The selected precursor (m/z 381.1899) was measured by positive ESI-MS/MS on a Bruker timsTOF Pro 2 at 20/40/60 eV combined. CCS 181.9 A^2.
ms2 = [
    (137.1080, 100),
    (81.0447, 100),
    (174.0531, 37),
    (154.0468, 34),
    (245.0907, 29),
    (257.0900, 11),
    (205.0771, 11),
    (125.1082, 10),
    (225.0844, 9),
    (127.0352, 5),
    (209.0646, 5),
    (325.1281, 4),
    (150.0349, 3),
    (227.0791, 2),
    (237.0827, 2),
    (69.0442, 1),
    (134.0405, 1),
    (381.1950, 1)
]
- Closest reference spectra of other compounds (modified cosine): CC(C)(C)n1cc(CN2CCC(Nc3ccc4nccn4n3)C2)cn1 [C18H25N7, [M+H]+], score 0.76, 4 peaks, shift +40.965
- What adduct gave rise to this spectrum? [M+H]+
- What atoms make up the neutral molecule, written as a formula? C19H23F3N4O
- Structure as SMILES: CC(C)(C)n1cc(CNC2CCN(c3ccccc3C(F)(F)F)C2=O)cn1
